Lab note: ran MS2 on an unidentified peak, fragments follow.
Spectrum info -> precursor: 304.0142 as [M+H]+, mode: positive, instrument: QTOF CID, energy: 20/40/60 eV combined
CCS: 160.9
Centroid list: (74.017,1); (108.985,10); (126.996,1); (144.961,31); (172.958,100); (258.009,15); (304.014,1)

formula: C12H11Cl2NO4
groups: carboxylic acid, amide, benzene ring, morpholine, aryl chloride
smiles: O=C(O)C1COCCN1C(=O)c1cc(Cl)ccc1Cl
